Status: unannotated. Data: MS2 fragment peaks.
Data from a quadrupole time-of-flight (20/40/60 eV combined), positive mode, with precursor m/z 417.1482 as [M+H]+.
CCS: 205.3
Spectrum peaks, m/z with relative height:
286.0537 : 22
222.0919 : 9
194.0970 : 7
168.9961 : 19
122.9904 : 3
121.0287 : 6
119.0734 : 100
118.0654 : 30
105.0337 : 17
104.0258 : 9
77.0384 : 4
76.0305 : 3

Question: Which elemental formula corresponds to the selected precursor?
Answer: C21H25N2O5S+
Question: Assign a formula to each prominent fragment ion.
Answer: 286.0537 C15H12NO3S+; 168.9961 C7H5O3S+; 121.0287 C7H5O2+; 119.0734 C8H9N+; 118.0654 C8H8N+; 105.0337 C7H5O+; 104.0258 C7H4O+; 77.0384 C6H5+
Question: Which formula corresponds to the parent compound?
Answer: C21H24N2O5S
Question: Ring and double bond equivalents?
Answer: 11
Question: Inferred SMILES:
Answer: c1cccc2c1CCN2S(=O)(=O)c1cccc(C(=O)OCC(=O)NCC(C)C)c1
